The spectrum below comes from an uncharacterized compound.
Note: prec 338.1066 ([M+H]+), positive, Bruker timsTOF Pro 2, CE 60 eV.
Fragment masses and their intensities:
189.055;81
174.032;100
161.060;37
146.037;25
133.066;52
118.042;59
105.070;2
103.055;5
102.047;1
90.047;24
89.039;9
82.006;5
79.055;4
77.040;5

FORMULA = C16H19NO5S
GROUPS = amide, methoxy, benzene ring, furan
SMILES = COc1ccc2oc(C)c(C(=O)NC3(C)CCS(=O)(=O)C3)c2c1
